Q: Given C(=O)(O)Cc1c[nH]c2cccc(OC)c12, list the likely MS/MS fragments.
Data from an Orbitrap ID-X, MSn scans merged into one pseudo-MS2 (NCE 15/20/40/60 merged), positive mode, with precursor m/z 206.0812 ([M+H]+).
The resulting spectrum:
Dominant:
103.054,130.065,160.076
Intermediate:
77.039,95.049,117.057,132.081,148.076
